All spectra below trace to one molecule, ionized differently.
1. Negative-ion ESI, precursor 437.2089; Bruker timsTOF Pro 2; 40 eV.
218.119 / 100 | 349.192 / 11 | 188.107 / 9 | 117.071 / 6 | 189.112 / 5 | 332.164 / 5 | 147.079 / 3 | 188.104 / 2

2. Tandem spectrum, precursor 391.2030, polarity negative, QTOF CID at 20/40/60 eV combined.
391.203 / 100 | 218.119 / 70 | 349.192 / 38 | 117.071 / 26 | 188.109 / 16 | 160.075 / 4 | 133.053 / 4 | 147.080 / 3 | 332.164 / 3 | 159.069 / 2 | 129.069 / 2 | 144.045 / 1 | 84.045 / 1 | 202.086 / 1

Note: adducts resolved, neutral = 392.2107 from 437.2089 as [M+HCOO]-, 392.2103 from 391.2030 as [M-H]-.
Question: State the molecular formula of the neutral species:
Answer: C24H28N2O3
Question: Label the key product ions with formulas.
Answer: from the [M+HCOO]- precursor, 349.192 C22H25N2O2-; 332.164 C22H22NO2-; 218.119 C13H16NO2-; 188.107 C12H14NO-; 117.071 C9H9-
Question: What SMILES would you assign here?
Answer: COc1cccc(C2(CNC(=O)CC3c4ccccc4CCN3C(C)=O)CC2)c1
